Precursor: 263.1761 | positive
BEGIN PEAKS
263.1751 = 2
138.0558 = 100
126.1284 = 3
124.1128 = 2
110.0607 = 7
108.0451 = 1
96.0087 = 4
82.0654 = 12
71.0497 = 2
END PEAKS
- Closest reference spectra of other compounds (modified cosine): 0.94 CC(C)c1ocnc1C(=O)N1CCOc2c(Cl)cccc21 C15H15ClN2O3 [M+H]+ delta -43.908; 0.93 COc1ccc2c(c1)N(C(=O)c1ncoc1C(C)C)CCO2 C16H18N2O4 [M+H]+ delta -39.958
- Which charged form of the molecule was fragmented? [M+H]+
- Formulas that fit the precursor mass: C8H22N8S (0.0 ppm), C12H23FN2O3 (-1.7 ppm), C15H22N2O2 (+2.7 ppm), C10H23ClN6 (+5.9 ppm); 7 CHNOPSFCl formulas within 10 ppm
- Proposed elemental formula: C15H22N2O2
- Main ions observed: 138.0558 C7H8NO2+, 110.0607 C6H8NO+, 96.0087 C4H2NO2+, 82.0654 C5H8N+
- Proposed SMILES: CC(C)c1ocnc1C(=O)N1CC2CCCCC2C1
- Which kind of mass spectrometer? Bruker timsTOF Pro 2
- Collision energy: 40 eV
- CCS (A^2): 162.0
